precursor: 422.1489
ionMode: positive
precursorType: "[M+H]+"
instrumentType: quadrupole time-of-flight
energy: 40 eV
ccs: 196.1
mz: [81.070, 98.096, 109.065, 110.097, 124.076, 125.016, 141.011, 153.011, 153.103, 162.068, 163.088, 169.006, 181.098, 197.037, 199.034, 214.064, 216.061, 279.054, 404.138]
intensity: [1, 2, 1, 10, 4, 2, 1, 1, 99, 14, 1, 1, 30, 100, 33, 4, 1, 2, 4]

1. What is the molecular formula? C20H24ClN3O5
2. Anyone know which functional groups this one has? amide; imide; urea; benzene ring; aryl chloride
3. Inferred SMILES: O=C(CN1C(=O)NC2(CCCCC2)C1=O)NCCc1cc(Cl)c2c(c1)OCCO2
